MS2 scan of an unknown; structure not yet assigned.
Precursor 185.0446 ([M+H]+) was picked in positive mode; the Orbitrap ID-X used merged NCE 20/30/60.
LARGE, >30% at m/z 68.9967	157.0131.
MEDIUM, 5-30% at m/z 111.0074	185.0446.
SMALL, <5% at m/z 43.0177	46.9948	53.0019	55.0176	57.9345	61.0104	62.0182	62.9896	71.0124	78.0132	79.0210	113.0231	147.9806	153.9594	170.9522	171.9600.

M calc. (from [M+H]+): 185.0446 - 1.0073 = 184.0373 Da
Neutral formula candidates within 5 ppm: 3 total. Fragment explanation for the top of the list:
C8H8O5 +0.8 ppm, 90%
C6H10F2O2S +2.0 ppm, 68%
C9H12S2 -3.9 ppm, 4%
The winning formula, C8H8O5, shows a +0.8 ppm deviation and RDBE 5.
Observed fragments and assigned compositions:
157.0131 C6H5O5+, loss of ethylene (C2H4)
111.0074 C5H3O3+, loss of C3H6O2 (methyl acetate or propionic acid)
Substructure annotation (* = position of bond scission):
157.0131 *Oc1cc(C(=O)O)oc(=O)c1
111.0074 *Oc1cc(*)oc(=O)c1
Verdict: CCOc1cc(C(=O)O)oc(=O)c1 (formula C8H8O5).
